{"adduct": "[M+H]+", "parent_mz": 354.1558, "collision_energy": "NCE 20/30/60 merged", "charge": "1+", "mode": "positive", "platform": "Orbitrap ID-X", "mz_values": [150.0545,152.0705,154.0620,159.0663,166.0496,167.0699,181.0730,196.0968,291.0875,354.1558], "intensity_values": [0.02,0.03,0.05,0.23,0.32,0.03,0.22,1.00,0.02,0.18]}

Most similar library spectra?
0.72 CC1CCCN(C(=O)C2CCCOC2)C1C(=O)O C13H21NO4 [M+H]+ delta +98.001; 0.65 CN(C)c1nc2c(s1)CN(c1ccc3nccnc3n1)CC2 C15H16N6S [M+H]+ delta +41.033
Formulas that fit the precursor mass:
C10H20F5N5O3 (-0.3 ppm), C18H19N5O3 (-0.8 ppm), C17H27Cl2F2N (-1.0 ppm), C11H24F4N3O3P (-1.7 ppm), C12H24ClF4N3O2 (-2.2 ppm); 25 CHNOPSFCl formulas within 5 ppm
Chemical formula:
C18H19N5O3
Annotated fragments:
167.0699 C9H11O3+; 159.0663 C8H7N4+
Structure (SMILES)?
COc1cc(OC)c(C2N=C(N)Nc3nc4ccccc4n32)cc1OC
Compound:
4-(2,4,5-trimethoxyphenyl)-1,4-dihydro[1,3,5]triazino[1,2-a]benzimidazol-2-amine
